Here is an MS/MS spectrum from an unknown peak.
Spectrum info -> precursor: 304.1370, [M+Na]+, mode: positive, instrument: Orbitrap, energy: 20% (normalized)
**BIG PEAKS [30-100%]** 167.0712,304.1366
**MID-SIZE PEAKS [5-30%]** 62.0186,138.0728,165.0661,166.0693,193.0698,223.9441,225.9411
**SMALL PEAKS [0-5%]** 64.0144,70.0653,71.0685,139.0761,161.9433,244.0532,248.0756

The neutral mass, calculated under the [M+Na]+ assumption, is 304.1370 - 22.9892 = 281.1478 Da.
Searched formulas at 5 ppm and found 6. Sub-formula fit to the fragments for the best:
C7H20ClN9O -0.6 ppm, 39%
C11H23NO7 +1.2 ppm, 8%
C10H21F2N5S -2.8 ppm, 28%
C12H19N5O3 -3.6 ppm, 41%
We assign C12H19N5O3, which fits the MS/MS peaks best (-3.6 ppm; RDBE = 6).
Assigned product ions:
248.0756 C8H11N5NaO3+, loss of butene (C4H8)
70.0653 C4H8N+, loss of C8H11N4NaO3
Product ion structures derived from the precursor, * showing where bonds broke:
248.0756 *n1nnc(C(=O)N2CCCCC2C(=O)O)n1
Record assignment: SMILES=CC(C)(C)n1nnc(C(=O)N2CCCCC2C(=O)O)n1; formula=C12H19N5O3
